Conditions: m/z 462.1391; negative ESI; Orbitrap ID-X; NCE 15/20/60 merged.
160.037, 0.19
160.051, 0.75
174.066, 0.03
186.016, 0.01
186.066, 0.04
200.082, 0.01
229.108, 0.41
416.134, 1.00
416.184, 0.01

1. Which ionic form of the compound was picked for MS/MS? [M+HCOO]-
2. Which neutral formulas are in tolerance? C22H24FNO4S (-0.3 ppm), C20H18F3N5O2 (-0.9 ppm), C14H26ClF2N5O3S (-1.0 ppm), C17H24F5NO3S (+2.9 ppm), C19H25F2NO5S (-3.0 ppm); 80 CHNOPSFCl formulas within 5 ppm
3. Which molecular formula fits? C20H18F3N5O2
4. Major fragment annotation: 416.134 C20H17F3N5O2-, 229.108 C12H13N4O-, 160.037 C7H5F3N-
5. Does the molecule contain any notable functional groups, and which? urea, benzene ring, piperazine, furan, trifluoromethyl
6. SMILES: O=C(Nc1ccc(C(F)(F)F)cc1)N1CCN(c2ccc(-c3ccco3)nn2)CC1
